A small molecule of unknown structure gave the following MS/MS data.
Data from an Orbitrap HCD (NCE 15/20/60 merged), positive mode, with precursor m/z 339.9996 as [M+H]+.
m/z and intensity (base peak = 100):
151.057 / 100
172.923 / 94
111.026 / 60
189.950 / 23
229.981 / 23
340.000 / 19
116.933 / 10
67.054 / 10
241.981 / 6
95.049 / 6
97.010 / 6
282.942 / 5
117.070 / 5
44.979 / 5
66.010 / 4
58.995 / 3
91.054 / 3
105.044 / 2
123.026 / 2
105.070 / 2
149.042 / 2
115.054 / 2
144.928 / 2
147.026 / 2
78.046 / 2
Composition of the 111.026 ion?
C6H7S+
Anyone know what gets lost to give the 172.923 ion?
C9H13NS
Formula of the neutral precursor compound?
C14H14BrNO2S
Tentative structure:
O=C(c1ccc(Br)o1)N(CCc1cccs1)C1CC1
